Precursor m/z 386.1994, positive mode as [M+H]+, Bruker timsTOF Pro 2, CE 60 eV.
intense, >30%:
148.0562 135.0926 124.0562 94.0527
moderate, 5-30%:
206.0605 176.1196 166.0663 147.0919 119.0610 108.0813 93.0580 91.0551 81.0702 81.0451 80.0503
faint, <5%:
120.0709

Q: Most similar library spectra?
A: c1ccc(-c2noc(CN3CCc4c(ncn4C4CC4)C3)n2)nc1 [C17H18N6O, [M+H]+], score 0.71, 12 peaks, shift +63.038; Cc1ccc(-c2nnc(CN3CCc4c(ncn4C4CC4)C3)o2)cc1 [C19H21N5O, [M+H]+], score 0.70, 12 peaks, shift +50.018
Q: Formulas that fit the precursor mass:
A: C17H33F2NO2S2 (+0.1 ppm), C15H27F4N5S (-0.5 ppm), C20H24FN5O2 (+1.9 ppm), C20H33ClNO2P (-4.2 ppm); 57 CHNOPSFCl formulas within 10 ppm
Q: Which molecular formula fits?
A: C20H24FN5O2
Q: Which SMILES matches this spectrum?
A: NC(=O)CCN(C(=O)CN1CCc2c(ncn2C2CC2)C1)c1ccc(F)cc1
